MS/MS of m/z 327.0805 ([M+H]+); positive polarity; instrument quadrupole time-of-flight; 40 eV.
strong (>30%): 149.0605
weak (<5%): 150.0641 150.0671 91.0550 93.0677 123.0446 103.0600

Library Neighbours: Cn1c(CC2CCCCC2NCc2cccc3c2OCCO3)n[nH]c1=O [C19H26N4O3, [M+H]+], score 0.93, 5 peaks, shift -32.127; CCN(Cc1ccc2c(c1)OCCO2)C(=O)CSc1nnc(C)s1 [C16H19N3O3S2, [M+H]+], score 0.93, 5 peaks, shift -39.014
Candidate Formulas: C7H10ClF3N10 (+0.5 ppm), C14H15FN2O4S (-1.3 ppm), C15H16FO5P (+3.9 ppm), C15H13F3N2OS (+9.7 ppm); 86 CHNOPSFCl formulas within 10 ppm
Formula: C14H15FN2O4S
Rdbe: 8
Smiles: N#Cc1cc(F)ccc1CS(=O)(=O)N1CCCCC1C(=O)O
